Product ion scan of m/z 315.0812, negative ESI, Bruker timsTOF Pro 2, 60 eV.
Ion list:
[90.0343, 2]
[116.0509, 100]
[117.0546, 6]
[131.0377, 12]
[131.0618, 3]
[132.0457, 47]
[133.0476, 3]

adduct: [M-H]-
formula: C16H16N2O3S
smiles: Cc1cc(C#N)ccc1S(=O)(=O)NC(CO)c1ccccc1
